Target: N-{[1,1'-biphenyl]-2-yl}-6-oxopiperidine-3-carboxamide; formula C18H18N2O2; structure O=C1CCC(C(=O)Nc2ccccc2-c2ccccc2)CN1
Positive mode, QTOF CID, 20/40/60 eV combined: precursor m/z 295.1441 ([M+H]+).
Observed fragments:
98.061=40 [C5H8NO+], 126.056=18 [C6H8NO2+], 151.055=8 [C12H7+], 152.062=12 [C12H8+], 153.071=10 [C12H9+], 170.097=100 [C12H12N+], 178.066=20 [C13H8N+], 193.089=5 [C14H11N+], 206.096=5 [C15H12N+], 220.113=13 [C16H14N+], 224.107=7 [C15H14NO+], 238.124=13 [C16H16NO+], 248.108=8 [C17H14NO+], 266.118=94 [C17H16NO2+], 278.118=16 [C18H16NO2+], 295.145=64 [C18H19N2O2+]
Collision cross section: 167.3
